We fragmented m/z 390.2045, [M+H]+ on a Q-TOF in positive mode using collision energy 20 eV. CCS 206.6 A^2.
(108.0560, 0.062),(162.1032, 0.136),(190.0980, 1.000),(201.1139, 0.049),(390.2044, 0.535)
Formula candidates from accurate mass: C18H32FN3OS2 (+0.4 ppm), C21H23N7O (+2.1 ppm), C13H30F2N5O4P (-8.0 ppm), C14H28N7O4P (+8.2 ppm); 69 CHNOPSFCl formulas within 10 ppm. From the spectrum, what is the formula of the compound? C21H23N7O. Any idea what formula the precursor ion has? C21H24N7O+. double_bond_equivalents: 14. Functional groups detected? amide; benzene ring; piperidine. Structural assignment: O=C(Nc1ccc(-c2nc(C3CC3)n[nH]2)cc1)C1CCN(c2cnccn2)CC1. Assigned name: N-[4-(3-cyclopropyl-1H-1,2,4-triazol-5-yl)phenyl]-1-(pyrazin-2-yl)piperidine-4-carboxamide.
